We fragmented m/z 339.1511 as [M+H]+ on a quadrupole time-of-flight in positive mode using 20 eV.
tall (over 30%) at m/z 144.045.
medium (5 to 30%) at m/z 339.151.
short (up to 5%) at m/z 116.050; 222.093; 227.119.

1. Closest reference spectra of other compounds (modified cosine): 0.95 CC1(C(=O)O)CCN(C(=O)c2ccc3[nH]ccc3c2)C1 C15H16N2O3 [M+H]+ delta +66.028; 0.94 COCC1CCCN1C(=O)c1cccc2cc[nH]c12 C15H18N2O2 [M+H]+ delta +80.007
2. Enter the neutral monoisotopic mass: 338.1431
3. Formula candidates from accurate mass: C11H22N4O8 (+0.2 ppm), C20H19FN2O2 (+2.3 ppm), C19H24ClFO2 (-3.1 ppm), C9H21F3N4O6 (+7.4 ppm), C15H22N4O3S (+7.6 ppm); 53 CHNOPSFCl formulas within 10 ppm
4. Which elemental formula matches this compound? C20H19FN2O2
5. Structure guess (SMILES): O=C(c1cccc2cc[nH]c12)N1CCCC1COc1ccc(F)cc1
